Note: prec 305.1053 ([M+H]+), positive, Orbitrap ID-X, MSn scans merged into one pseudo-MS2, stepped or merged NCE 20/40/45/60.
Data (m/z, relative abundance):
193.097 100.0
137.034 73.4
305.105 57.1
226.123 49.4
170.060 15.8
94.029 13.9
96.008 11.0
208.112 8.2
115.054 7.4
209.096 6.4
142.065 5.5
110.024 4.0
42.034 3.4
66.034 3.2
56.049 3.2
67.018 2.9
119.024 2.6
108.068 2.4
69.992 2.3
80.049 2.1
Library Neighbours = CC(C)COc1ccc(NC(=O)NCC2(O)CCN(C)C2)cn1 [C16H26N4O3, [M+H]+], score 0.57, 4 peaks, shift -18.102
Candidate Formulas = C16H17ClN2O2 (+0.6 ppm), C9H17ClN8S (-1.7 ppm), C10H12N10S (+4.3 ppm), C14H16N4O2S (-4.5 ppm); 25 CHNOPSFCl formulas within 5 ppm
Formula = C16H17ClN2O2
Fragments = 226.123 C15H16NO+; 193.097 C10H13N2O2+; 137.034 C6H5N2O2+
Groups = ketone; urea; benzene ring; aryl chloride
Smiles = CC1(C)CC(=O)C2=C(C1)NC(=O)NC2c1ccccc1Cl
